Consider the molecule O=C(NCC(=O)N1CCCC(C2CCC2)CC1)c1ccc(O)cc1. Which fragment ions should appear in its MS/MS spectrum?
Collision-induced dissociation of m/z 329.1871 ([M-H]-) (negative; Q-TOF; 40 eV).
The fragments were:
| m/z | rel. int. | ion |
|---|---|---|
| 92.026 | 6 | C6H4O- |
| 93.034 | 53 | C6H5O- |
| 118.030 | 3 | C7H4NO- |
| 120.022 | 3 | C7H4O2- |
| 121.031 | 3 | C7H5O2- |
| 132.046 | 4 | C8H6NO- |
| 148.040 | 100 | C8H6NO2- |
| 176.035 | 25 | C9H6NO3- |
| 301.156 | 10 | C17H21N2O3- |
| 311.177 | 2 | C19H23N2O2- |
| 329.186 | 22 | C19H25N2O3- |
Collision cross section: 180.7
